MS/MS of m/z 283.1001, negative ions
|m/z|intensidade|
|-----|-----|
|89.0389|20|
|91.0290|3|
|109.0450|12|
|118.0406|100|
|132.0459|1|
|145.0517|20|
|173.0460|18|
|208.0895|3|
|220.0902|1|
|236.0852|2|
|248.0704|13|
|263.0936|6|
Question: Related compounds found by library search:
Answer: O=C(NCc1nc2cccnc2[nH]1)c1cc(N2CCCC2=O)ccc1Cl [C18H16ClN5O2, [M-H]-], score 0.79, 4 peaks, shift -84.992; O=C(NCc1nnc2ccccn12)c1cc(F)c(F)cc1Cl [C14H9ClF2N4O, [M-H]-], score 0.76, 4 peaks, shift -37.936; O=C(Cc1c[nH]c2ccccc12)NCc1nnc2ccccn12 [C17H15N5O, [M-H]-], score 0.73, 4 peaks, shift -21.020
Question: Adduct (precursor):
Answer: [M-H]-
Question: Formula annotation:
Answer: C15H13FN4O
Question: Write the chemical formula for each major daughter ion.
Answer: 263.0936 C15H11N4O-; 248.0704 C14H8N4O-; 173.0460 C8H5N4O-; 145.0517 C7H5N4-; 118.0406 C6H4N3-; 109.0450 C7H6F-; 89.0389 C7H5-
Question: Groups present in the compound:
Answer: amide, benzene ring, pyridine, imidazole, aryl fluoride
Question: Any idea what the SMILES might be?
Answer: Cc1cccc(C(=O)NCc2nc3cccnc3[nH]2)c1F
Question: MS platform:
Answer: Bruker timsTOF Pro 2
Question: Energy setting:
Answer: 40 eV
Question: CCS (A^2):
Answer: 183.4
